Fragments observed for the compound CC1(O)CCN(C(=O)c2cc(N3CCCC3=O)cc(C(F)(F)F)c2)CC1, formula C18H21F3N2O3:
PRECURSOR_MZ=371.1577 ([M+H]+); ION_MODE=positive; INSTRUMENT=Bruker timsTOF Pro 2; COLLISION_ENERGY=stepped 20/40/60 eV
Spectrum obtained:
172.038 4 C8H5F3N+
180.063 3
200.033 4 C9H5F3NO+
200.069 4 C10H9F3N+
228.064 38 C11H9F3NO+
256.060 100 C12H9F3NO2+
285.085 4 C13H12F3N2O2+
353.149 81 C18H20F3N2O2+
371.159 6 C18H22F3N2O3+
Collision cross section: 188.0
